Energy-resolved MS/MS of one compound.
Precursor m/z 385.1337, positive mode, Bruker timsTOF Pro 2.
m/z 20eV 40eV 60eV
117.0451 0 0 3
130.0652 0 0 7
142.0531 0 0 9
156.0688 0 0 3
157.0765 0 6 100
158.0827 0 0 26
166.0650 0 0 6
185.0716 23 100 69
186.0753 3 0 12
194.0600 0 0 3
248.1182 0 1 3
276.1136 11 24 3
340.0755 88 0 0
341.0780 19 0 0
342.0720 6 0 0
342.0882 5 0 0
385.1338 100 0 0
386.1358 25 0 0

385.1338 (C19H21N4O3S+) dominates at low energy and 157.0765 (C10H9N2+) at high energy.
1. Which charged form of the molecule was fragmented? [M+H]+
2. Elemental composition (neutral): C19H20N4O3S
3. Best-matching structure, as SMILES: N(C)(C)S(=O)(=O)c1ccc(NC(=O)c2ccc3nc(C)c(C)nc3c2)cc1
